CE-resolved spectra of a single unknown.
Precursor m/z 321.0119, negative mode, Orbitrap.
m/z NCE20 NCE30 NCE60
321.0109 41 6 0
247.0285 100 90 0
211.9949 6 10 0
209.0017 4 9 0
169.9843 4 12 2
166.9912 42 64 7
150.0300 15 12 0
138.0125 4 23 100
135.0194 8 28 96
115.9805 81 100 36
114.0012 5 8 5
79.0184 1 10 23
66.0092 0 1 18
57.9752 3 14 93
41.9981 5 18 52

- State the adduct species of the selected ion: [M-H]-
- Interpreted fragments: 166.9912 C6H3N2O2S-, 135.0194 C6H3N2O2-, 57.9752 CNS-, 41.9981 CNO-
- Neutral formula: C12H10N4O3S2
- Title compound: 2-[[5-(furan-2-yl)-1,3,4-oxadiazol-2-yl]sulfanyl]-N-(4-methyl-1,3-thiazol-2-yl)acetamide
- In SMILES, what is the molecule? Cc1csc(NC(=O)CSc2nnc(-c3ccco3)o2)n1
